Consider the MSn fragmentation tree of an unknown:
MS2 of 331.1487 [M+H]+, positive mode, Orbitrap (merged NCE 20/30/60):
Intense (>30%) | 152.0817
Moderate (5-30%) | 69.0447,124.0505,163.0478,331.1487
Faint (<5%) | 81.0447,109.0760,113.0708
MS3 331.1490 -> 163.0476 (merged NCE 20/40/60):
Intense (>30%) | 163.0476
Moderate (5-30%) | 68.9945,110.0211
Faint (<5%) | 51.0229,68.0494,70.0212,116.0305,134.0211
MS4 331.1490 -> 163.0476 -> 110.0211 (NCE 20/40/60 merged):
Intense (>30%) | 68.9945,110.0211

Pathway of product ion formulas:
C13H18F3N6O+ -(C7H12N4O)-> C6H6F3N2+ -(C3H3N)-> C3H3F3N+
formula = C13H17F3N6O
smiles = CCc1nn(C)cc1NC(=O)NCc1cc(C(F)(F)F)nn1C
